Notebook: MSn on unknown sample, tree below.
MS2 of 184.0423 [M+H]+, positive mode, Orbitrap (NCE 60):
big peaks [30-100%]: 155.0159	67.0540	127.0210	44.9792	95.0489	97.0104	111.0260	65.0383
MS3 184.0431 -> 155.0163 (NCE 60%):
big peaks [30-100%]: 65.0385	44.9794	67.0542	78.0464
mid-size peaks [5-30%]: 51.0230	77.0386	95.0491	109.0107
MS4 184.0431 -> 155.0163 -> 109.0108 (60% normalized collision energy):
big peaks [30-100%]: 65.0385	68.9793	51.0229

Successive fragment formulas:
C8H10NO2S+ -(CH3N)-> C7H7O2S+ -(CH2O2)-> C6H5S+
What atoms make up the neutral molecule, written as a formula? C8H9NO2S. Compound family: Organoheterocyclic compounds / Thienopyridines. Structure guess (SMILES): O=C(O)c1cc2c(s1)CCNC2. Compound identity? 4,5,6,7-tetrahydrothieno[3,2-c]pyridine-2-carboxylic acid.
